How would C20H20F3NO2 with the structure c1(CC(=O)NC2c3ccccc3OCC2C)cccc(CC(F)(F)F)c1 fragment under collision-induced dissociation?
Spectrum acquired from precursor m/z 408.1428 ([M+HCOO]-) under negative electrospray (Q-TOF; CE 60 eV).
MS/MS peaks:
Big peaks (>30%) | 173.0579 [C9H8F3-]
Mid-size peaks (5-30%) | 120.0445 [C7H6NO-] 144.0360 173.0639
Small peaks (<5%) | 118.0307
